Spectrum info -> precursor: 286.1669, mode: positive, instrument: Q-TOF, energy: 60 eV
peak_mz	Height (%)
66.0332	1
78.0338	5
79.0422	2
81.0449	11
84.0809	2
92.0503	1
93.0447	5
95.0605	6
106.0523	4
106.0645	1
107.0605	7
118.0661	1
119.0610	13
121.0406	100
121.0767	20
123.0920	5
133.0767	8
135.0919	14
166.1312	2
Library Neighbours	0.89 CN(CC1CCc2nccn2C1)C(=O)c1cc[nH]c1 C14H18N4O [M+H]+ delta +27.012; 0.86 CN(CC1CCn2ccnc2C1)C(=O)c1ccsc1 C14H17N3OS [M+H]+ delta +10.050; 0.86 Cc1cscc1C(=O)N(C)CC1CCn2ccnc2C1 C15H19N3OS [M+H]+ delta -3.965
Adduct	[M+H]+
Formula	C15H19N5O
Fragments	135.0919 C8H11N2+; 121.0767 C7H9N2+; 121.0406 C6H5N2O+; 119.0610 C7H7N2+; 81.0449 C4H5N2+
Rdbe	9
Groups	urea; pyridine; imidazole
Smiles	CN(CC1CCc2nccn2C1)C(=O)Nc1ccncc1
